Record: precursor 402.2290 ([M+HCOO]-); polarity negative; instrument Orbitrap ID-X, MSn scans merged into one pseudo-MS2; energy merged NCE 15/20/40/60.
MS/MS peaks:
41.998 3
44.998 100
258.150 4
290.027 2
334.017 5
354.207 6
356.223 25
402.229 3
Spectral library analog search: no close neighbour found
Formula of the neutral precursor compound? C22H31NO3
Assign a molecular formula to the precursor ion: C23H32NO5-
Assign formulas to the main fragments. 356.223 C22H30NO3-, 258.150 C16H20NO2-
Q: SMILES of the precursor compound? COc1cccc(CC2(C(=O)NC3CCCCC3O)CC3CCC2C3)c1
